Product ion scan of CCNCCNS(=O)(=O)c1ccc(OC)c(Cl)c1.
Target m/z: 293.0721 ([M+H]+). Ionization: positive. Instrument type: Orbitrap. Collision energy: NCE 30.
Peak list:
44.0496 [16] = C2H6N+; 46.0652 [4] = C2H8N+; 58.0651 [10] = C3H8N+; 72.0808 [100] = C4H10N+; 151.0538 [2] = C4H11N2O2S+; 157.0052 [6]; 169.0165 [6]; 204.9723 [39] = C7H6ClO3S+; 248.0145 [18] = C9H11ClNO3S+; 293.0725 [16] = C11H18ClN2O3S+
